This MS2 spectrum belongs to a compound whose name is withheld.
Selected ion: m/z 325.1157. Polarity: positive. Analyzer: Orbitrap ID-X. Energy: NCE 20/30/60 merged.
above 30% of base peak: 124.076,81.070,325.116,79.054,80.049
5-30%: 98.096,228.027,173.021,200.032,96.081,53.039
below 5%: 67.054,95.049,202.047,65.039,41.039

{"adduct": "[M+H]+", "formula": "C16H15F3N2O2", "smiles": "O=C(c1cc2ccc(OC(F)(F)F)cc2[nH]1)N1CC2CCC1C2"}
